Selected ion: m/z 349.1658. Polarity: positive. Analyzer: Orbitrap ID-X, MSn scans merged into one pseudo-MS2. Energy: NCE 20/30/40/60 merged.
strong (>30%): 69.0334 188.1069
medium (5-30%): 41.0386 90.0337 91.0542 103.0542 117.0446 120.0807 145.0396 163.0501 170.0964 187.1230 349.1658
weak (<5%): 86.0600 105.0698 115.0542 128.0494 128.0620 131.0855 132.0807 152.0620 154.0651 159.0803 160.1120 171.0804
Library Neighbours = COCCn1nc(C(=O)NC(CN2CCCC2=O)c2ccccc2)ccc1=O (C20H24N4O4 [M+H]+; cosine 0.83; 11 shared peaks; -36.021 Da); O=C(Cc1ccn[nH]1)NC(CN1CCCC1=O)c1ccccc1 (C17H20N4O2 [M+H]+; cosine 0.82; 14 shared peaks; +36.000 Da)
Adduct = [M+H]+
Formula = C20H20N4O2
Smiles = O=C(NC(CN1CCCC1=O)c1ccccc1)c1cccc2cn[nH]c12
